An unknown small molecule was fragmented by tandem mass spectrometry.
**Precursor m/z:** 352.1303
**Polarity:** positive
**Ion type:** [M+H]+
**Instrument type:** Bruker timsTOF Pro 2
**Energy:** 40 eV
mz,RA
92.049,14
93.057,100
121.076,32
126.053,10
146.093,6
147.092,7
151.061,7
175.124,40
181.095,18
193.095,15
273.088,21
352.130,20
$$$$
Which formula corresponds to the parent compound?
C14H20F3N3O2S
Structure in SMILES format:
CS(=O)(=O)N(CC(F)(F)F)C1CCN(Cc2ccccn2)CC1
Known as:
N-{1-[(pyridin-2-yl)methyl]piperidin-4-yl}-N-(2,2,2-trifluoroethyl)methanesulfonamide
